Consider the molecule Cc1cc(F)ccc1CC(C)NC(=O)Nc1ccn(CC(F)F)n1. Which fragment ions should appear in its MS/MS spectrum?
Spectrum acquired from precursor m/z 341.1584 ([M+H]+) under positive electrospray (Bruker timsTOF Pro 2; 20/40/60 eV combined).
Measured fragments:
# Large [>30%]
123.061, 151.093
# Medium [5-30%]
103.055, 148.069, 154.042, 174.048, 191.075, 341.159
# Small [<5%]
77.039
Ion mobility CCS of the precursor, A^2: 171.6
